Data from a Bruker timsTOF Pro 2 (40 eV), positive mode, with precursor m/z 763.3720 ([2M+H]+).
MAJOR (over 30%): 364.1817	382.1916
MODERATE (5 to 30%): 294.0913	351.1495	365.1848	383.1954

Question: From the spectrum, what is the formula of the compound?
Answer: C17H27N5O3S
